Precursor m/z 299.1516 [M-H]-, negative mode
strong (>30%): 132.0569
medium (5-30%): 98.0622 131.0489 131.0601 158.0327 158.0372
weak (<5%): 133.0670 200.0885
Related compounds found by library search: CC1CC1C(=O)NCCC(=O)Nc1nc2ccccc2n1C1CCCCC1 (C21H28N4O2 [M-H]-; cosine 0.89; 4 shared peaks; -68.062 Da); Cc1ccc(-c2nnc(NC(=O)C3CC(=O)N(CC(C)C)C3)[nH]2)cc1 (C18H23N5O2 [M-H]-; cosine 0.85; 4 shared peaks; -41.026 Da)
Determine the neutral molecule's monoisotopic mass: 300.1586
What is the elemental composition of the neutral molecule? C16H20N4O2
Interpreted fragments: 158.0372 C8H4N3O-; 132.0569 C7H6N3-; 98.0622 C5H8NO-
Precursor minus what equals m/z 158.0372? C8H15NO
double_bond_equivalents: 9
Connectivity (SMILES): CC(CC(=O)Nc1cccc2[nH]cnc12)N1CCCCC1=O
Instrument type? Bruker timsTOF Pro 2
Energy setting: 60 eV
Collision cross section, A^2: 168.3
